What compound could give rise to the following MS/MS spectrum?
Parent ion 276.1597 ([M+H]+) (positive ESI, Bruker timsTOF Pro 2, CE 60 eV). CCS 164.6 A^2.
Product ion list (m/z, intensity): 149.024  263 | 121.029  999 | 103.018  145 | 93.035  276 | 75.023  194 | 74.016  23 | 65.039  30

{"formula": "C16H21NO3", "smiles": "C1CC1N(C(=O)c1cccc(C(=O)O)c1)C(C)C(C)C", "name": "3-[cyclopropyl(3-methylbutan-2-yl)carbamoyl]benzoic acid"}
